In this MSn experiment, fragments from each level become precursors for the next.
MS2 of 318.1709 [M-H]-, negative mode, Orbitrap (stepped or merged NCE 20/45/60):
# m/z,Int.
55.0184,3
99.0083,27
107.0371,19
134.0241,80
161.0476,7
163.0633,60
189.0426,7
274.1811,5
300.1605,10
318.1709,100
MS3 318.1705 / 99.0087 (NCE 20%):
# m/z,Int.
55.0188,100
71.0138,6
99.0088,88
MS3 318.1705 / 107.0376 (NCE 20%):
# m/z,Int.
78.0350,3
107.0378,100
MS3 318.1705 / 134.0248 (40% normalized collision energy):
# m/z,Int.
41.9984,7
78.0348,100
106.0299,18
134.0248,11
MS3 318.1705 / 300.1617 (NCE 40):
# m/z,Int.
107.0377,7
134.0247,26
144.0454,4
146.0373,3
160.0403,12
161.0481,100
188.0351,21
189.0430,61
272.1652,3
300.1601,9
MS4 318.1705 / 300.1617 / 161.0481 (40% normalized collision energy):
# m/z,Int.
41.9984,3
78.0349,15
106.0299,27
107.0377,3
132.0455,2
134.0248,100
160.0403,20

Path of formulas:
C18H24NO4-, minus C14H21NO gives C4H3O3-
C18H24NO4-, minus C12H19O3 gives C6H5NO-
C18H24NO4-, minus C11H20O2 gives C7H4NO2-
C18H24NO4-, minus H2O gives C18H22NO3-, minus C9H15O gives C9H7NO2-
Best-fit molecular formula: C18H25NO4
Compound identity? 4-[4-(2-cyclohexylethoxy)anilino]-4-oxobutanoic acid
Candidate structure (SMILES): C(CC(=O)O)C(=O)Nc1ccc(OCCC2CCCCC2)cc1
